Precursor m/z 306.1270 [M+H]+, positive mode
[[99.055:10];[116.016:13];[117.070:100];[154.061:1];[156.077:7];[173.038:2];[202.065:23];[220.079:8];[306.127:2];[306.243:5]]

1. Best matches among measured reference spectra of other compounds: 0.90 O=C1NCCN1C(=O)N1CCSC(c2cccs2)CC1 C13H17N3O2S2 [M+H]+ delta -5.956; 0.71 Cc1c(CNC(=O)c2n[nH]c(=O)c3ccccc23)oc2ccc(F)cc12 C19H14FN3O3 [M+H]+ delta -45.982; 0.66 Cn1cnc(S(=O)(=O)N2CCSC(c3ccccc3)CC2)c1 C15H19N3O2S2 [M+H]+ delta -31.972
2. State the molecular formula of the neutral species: C15H19N3O2S
3. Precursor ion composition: C15H20N3O2S+
4. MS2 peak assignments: 202.065 C7H12N3O2S+; 117.070 C9H9+; 116.016 C4H6NOS+
5. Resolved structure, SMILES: O=C1NCCN1C(=O)N1CCSC(c2ccccc2)CC1
6. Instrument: Orbitrap ID-X
7. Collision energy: NCE 20
